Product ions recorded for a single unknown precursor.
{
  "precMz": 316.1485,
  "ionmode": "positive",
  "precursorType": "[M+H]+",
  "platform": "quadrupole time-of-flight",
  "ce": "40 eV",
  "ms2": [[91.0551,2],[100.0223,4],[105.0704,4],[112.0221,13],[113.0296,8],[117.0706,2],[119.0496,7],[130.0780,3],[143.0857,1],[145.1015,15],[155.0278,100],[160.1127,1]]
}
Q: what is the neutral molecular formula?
C17H21N3OS
Compound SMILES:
Cc1ncc(CNC(=O)N2CCC(c3ccccc3C)C2)s1
